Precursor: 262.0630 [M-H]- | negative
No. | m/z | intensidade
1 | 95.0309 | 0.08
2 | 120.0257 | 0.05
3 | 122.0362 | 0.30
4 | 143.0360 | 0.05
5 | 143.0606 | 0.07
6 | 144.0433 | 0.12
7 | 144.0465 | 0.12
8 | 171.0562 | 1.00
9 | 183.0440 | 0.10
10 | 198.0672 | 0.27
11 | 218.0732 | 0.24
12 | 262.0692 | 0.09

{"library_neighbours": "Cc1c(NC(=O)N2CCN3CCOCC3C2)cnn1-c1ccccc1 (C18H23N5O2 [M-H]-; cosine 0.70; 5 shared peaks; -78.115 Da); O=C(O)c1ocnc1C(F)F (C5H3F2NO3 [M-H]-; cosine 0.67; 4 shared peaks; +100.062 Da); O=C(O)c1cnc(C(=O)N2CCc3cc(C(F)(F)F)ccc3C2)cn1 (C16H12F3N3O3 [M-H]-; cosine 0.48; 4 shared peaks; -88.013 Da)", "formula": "C12H10FN3O3", "precursor_ion": "C12H9FN3O3-", "fragments": "218.0732 C11H9FN3O-, 198.0672 C11H8N3O-, 171.0562 C10H7N2O-, 122.0362 C5H4N3O-, 120.0257 C7H3FN-, 95.0309 C6H4F-", "smiles": "O=C(O)Cn1cc(NC(=O)c2ccccc2F)cn1", "name": "2-[4-(2-fluorobenzamido)-1H-pyrazol-1-yl]acetic acid", "instrument": "Bruker timsTOF Pro 2", "collision_energy": "20 eV", "ccs": "161.2"}
